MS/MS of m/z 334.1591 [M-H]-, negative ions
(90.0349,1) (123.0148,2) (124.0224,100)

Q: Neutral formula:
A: C17H25N3O2S
Q: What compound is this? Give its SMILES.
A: CCN(CC)CCNC(=O)CC1CSc2ccccc2NC1=O
Q: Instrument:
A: Orbitrap ID-X, MSn scans merged into one pseudo-MS2
Q: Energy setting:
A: NCE 15/20/40/60 merged
